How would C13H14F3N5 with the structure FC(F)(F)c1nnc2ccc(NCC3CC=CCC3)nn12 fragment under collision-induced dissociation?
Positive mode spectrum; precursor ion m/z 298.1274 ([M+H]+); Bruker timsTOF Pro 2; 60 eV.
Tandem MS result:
abundant (above 30% of base peak): 77.0399 [C6H5+], 141.0268, 169.0326 [C6H3F2N4+], 184.0439 [C6H4F2N5+], 204.0499 [C6H5F3N5+]
less abundant (5-30%): 79.0311, 79.0556 [C6H7+], 90.0160, 91.0112, 91.0556 [C7H7+], 101.0205, 102.0164, 114.0160, 116.0511, 128.0313, 142.0246, 171.0561 [C8H5N5+], 189.0390 [C6H4F3N4+], 196.0434 [C7H4F2N5+], 203.0418
Collision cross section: 167.9
